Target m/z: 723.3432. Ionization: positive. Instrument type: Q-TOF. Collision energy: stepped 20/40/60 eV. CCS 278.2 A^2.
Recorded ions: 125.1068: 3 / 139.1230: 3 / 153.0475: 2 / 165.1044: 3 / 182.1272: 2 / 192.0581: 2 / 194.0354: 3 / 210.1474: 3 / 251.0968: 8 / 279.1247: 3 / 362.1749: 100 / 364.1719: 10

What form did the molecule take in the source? [2M+H]+. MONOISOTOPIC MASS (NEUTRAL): 361.1669. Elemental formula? C18H24ClN5O. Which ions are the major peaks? 362.1749 C18H25ClN5O+. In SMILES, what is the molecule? Cc1c(C(=O)NC(C)(C)c2cccc(Cl)c2)nnn1C1CCNCC1.
